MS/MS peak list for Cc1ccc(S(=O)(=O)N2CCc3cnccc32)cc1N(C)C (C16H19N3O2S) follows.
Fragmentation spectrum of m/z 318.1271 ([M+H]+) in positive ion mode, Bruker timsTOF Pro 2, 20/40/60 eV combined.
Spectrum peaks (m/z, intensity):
92.050,3 | 93.058,34 | 118.066,2 | 119.061,54 | 121.075,4 | 134.097,3 | 318.128,100
